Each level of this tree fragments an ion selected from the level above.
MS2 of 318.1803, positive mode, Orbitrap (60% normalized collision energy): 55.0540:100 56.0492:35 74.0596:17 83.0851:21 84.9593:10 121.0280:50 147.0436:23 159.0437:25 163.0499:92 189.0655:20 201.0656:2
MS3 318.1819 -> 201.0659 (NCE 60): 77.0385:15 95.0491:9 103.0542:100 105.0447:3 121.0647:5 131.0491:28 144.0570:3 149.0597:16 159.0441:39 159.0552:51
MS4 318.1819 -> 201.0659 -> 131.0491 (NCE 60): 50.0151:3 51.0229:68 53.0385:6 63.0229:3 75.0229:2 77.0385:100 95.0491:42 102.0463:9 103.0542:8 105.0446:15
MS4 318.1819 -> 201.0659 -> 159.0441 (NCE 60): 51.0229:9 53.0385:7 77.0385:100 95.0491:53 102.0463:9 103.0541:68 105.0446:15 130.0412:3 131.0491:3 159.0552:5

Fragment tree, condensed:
C17H24N3O3+ -(C6H15NO)-> C11H9N2O2+ -(C2H2N2O)-> C9H7O+
C17H24N3O3+ -(C6H15NO)-> C11H9N2O2+ -(CH2N2)-> C10H7O2+
Question: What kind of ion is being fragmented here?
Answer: [M+H]+
Question: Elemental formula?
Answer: C17H23N3O3
Question: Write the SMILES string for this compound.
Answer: OC(CNC1CCCCC1)COc1ccc(-c2nnco2)cc1
